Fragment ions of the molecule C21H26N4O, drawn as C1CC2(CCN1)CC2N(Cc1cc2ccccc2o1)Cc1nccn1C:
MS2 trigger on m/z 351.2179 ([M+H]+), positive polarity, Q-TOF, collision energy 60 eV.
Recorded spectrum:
> 30 %: 131.050 [C9H7O+]. 5–30 %: 77.039 [C6H5+], 95.061 [C5H7N2+], 103.055 [C8H7+]. ≤ 5 %: 105.034, 108.081 [C7H10N+].
